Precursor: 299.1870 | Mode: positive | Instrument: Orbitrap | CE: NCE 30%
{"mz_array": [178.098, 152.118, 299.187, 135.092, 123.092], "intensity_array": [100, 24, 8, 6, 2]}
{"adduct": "[M+H]+", "formula": "C17H22N4O", "smiles": "n1ccn(C)c1C1CCN(C(=O)NCCc2ccccc2)C1"}
